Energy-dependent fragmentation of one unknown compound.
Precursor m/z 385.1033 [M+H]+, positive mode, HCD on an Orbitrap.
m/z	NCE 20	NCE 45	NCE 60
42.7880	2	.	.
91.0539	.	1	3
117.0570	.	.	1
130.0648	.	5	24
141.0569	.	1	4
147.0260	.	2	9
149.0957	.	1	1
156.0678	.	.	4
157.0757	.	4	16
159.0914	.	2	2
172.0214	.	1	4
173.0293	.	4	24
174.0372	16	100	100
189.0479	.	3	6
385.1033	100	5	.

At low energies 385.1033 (C20H21N2O2S2+) dominates the spectrum; 174.0372 (C10H8NS+) does so at high energies.
Fragments	174.0372 C10H8NS+; 173.0293 C10H7NS+
Formula	C20H20N2O2S2
Smiles	O=S(=O)(NCc1cccnc1-c1cccs1)c1ccc2c(c1)CCCC2
